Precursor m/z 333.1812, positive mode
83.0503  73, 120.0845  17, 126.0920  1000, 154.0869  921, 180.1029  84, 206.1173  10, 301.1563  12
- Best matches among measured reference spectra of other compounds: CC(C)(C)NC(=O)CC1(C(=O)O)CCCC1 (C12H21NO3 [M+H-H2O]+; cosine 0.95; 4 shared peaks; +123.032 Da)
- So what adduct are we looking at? [M+H]+
- Formulas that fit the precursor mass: C18H30ClFS (-0.5 ppm), C18H24N2O4 (+1.0 ppm), C16H29O5P (-4.0 ppm), C11H21FN8O3 (+5.6 ppm), C10H25FN4O7 (+9.6 ppm); 36 CHNOPSFCl formulas within 10 ppm
- What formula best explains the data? C18H24N2O4
- Assign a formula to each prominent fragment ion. 180.1029 C10H14NO2+, 154.0869 C8H12NO2+, 126.0920 C7H12NO+
- Present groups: ester; amide; methoxy; benzene ring
- In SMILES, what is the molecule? COC(=O)c1cc(NC(=O)C(C)NC(=O)C2CCC2)cc(C)c1C
- Identify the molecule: methyl 5-[2-(cyclobutylformamido)propanamido]-2,3-dimethylbenzoate
- Instrument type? Bruker timsTOF Pro 2
- Which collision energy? 20/40/60 eV combined
- Collision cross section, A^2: 262.7
